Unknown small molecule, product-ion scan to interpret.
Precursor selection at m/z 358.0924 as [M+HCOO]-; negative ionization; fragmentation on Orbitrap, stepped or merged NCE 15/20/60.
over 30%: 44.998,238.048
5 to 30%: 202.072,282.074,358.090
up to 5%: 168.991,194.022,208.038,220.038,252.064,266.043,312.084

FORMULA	C12H16ClN5O3
SMILES	OCC(O)Cn1cnc(Cl)c2nc(N3CCOCC3)nc1-2
